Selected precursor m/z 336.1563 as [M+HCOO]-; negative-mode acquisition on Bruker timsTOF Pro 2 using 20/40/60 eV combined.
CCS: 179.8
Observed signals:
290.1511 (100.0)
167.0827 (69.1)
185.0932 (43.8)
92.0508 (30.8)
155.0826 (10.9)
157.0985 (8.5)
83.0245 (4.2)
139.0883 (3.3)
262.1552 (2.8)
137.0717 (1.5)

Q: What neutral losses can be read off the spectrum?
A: CH2O2 (formic acid from the adduct) to 290.1511
Q: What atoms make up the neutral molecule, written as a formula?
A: C15H21N3O3
Q: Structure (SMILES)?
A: O=C(CN1CCCCC(O)C1=O)NCCc1ccncc1
